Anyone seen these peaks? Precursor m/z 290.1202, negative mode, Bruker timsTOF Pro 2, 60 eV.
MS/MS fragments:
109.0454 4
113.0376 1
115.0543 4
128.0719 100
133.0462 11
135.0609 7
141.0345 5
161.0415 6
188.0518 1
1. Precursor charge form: [M-H]-
2. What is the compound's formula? C16H18FNO3
3. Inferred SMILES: O=C(O)C1CCN(C(=O)CC=Cc2cccc(F)c2)CC1
